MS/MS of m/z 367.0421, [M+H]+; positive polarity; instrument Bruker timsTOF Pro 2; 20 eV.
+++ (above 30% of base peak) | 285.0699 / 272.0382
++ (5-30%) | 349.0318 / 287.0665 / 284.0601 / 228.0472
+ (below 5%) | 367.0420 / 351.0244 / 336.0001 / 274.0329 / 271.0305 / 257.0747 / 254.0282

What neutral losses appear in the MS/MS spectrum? H2O (water) to 349.0318. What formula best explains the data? C15H14N2O5S2. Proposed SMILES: CNS(=O)(=O)c1ccc2c(c1)N(C(=O)c1ccc(C(=O)O)s1)CC2. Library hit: 5-[6-(methylsulfamoyl)-2,3-dihydro-1H-indole-1-carbonyl]thiophene-2-carboxylic acid.
